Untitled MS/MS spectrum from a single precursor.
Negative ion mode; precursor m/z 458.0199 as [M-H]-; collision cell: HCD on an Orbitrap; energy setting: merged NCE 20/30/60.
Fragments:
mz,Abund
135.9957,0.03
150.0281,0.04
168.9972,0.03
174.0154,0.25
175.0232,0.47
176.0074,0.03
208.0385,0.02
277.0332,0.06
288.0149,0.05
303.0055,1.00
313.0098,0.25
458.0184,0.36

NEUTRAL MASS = 459.0277
FORMULA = C18H11Cl2F4N5O
RDBE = 13
GROUPS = amide, aniline nitrogen, guanidine, benzene ring, pyrazole, trifluoromethyl, aryl fluoride
SMILES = O=C(NC(=Nc1cc(C(F)(F)F)[nH]n1)Nc1cc(F)cc(Cl)c1)c1cccc(Cl)c1
NAME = Parimifasor
